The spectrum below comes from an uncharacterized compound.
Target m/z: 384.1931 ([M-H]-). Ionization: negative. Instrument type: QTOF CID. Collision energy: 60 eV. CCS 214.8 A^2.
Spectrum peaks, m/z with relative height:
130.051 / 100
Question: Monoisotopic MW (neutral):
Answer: 385.2002
Question: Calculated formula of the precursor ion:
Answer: C21H26N3O4-
Question: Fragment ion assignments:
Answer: 130.051 C5H8NO3-
Question: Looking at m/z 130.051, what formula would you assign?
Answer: C5H8NO3-
Question: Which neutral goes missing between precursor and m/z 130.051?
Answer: C16H18N2O
Question: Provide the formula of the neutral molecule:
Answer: C21H27N3O4
Question: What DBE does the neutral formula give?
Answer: 10
Question: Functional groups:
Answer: carboxylic acid; amide; benzene ring; morpholine; pyrazole
Question: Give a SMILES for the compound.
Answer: Cc1ccc(Cn2nc(C)c(CCC(=O)N3CCOC(C(=O)O)C3)c2C)cc1
